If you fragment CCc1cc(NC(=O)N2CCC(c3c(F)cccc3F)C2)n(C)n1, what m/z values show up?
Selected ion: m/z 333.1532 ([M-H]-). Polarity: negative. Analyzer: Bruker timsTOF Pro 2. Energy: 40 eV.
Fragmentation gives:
- Intense, above 30% of base peak: 109.0645 124.0876
- Moderate, 5-30%: 122.0716 162.0716
- Faint, below 5%: 150.0666 160.0568
